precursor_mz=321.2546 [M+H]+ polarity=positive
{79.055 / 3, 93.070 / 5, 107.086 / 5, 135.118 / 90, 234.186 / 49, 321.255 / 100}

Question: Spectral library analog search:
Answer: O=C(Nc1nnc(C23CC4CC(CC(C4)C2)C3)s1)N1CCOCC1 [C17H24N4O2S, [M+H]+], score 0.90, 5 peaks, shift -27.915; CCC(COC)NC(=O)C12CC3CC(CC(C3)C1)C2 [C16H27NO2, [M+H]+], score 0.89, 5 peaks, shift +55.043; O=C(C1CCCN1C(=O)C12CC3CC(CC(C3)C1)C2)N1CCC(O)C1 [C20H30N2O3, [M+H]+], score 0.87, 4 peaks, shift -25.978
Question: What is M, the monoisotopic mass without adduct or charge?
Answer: 320.2464
Question: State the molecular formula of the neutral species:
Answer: C19H32N2O2
Question: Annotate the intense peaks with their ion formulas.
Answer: 234.186 C15H24NO+; 135.118 C10H15+; 93.070 C7H9+
Question: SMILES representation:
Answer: CC(C)(CNC(=O)C12CC3CC(CC(C3)C1)C2)N1CCOCC1
Question: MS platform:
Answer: Bruker timsTOF Pro 2
Question: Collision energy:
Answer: stepped 20/40/60 eV
Question: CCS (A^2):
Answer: 179.2
